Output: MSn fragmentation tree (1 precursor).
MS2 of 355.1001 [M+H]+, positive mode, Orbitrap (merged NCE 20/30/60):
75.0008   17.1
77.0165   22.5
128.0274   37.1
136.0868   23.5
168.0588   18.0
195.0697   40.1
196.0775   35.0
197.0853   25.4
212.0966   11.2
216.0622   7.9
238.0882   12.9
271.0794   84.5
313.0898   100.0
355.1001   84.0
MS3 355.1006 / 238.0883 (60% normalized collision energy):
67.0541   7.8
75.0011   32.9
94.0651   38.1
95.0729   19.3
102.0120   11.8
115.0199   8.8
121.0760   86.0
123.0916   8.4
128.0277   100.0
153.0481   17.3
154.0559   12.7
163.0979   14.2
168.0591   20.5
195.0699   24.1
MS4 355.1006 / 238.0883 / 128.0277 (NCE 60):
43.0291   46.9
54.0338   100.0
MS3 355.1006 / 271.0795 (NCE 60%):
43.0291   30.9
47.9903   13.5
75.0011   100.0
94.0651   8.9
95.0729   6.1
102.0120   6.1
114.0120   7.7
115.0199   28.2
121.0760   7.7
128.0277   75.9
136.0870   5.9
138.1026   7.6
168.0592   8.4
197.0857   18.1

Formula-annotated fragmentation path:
C13H19N6O2S2+, minus C4H4O2 gives C9H15N6S2+
Question: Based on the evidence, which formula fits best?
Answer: C13H18N6O2S2
Question: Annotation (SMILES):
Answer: CC(=O)Nc1nnc(CCCCCc2nnc(NC(C)=O)s2)s1
